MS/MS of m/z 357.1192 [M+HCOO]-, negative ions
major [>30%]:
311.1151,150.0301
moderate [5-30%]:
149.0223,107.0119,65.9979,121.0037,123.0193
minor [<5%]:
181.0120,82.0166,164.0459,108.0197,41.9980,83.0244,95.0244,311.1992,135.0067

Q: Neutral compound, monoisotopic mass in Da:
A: 312.1222
Q: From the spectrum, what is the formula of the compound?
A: C16H16N4O3
Q: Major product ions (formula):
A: 150.0301 C6H4N3O2-, 149.0223 C6H3N3O2-, 107.0119 C4HN3O-
Q: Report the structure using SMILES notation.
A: CCc1ccc(NC(=O)Cn2cnc3onc(C)c3c2=O)cc1
Q: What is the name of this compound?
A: N-(4-ETHYLPHENYL)-2-{3-METHYL-4-OXO-4H,5H-[1,2]OXAZOLO[5,4-D]PYRIMIDIN-5-YL}ACETAMIDE
Q: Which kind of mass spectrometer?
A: Orbitrap ID-X
Q: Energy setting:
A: stepped or merged NCE 15/20/60
